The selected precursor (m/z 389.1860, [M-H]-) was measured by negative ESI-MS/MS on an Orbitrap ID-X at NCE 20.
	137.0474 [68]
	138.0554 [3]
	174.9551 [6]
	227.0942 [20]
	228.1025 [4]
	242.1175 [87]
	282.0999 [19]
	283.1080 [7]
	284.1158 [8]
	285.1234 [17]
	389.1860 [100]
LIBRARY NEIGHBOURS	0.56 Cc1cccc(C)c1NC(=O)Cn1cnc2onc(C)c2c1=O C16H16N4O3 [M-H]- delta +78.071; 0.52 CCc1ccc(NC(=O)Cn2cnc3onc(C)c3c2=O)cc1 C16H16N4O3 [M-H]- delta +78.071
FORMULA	C24H26N2O3
FRAGMENTS	285.1234 C16H17N2O3-; 284.1158 C16H16N2O3-; 283.1080 C16H15N2O3-; 282.0999 C16H14N2O3-; 242.1175 C15H16NO2-; 228.1025 C14H14NO2-; 227.0942 C14H13NO2-; 137.0474 C7H7NO2-
SMILES	Cc1ccc(COc2cn(CC(=O)NCCc3ccccc3)c(C)cc2=O)cc1
